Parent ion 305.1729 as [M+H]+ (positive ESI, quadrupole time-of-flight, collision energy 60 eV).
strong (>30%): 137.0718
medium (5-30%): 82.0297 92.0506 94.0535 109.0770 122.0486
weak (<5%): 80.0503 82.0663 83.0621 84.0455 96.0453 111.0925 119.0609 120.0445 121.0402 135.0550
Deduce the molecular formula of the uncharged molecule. C14H20N6O2. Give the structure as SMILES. CCc1nn(C)cc1C(=O)NCC1CCC(c2ncn[nH]2)O1. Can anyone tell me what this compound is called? 3-ethyl-1-methyl-N-{[(2R,5S)-5-(1H-1,2,4-triazol-5-yl)oxolan-2-yl]methyl}-1H-pyrazole-4-carboxamide.
